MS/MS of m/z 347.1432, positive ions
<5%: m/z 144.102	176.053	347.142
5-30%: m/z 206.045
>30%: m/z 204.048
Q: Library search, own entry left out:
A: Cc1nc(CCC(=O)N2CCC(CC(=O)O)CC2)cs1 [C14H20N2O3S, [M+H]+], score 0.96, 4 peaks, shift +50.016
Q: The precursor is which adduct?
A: [M+H]+
Q: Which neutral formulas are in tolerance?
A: C18H22N2O3S (+2.3 ppm), C16H27O4PS (-2.4 ppm), C11H27N2O6PS (+9.2 ppm); 78 CHNOPSFCl formulas within 10 ppm
Q: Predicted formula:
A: C18H22N2O3S
Q: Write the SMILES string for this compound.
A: COC(=O)C1CCN(C(=O)c2c(-n3cccc3)sc(C)c2C)CC1
Q: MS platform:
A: Bruker timsTOF Pro 2
Q: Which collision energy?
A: 20 eV
Q: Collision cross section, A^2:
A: 178.6
